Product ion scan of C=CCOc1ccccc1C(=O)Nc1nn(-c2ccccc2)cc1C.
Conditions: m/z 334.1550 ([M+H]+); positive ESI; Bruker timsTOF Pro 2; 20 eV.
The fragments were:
**INTENSE (over 30%)** 161.060, 173.095, 174.103, 200.083, 334.156
**MODERATE (5 to 30%)** 214.135, 293.117, 316.145
CCS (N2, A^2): 180.1
